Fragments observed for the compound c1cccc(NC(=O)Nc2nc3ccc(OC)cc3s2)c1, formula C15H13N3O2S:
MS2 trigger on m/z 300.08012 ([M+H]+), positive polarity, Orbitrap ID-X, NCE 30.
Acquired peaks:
strong (>30%): 181.04301
medium (5-30%): 207.02244
